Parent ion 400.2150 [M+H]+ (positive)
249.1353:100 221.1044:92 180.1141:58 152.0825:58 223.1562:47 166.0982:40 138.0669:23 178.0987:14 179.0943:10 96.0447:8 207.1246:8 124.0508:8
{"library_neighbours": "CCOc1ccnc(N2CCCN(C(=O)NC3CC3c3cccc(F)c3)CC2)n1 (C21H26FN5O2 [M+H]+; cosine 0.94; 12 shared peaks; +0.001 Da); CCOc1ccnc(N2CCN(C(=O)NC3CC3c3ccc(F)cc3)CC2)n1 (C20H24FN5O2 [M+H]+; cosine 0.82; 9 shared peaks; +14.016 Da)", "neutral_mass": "399.2071", "formula": "C21H26FN5O2", "precursor_ion": "C21H27FN5O2+", "name": "4-(4-ethoxypyrimidin-2-yl)-N-[(1R,2S)-2-(4-fluorophenyl)cyclopropyl]-1,4-diazepane-1-carboxamide", "smiles": "O=C(NC1CC1c1ccc(F)cc1)N1CCCN(c2nccc(OCC)n2)CC1", "instrument": "Bruker timsTOF Pro 2", "collision_energy": "40 eV", "ccs": "189.6"}
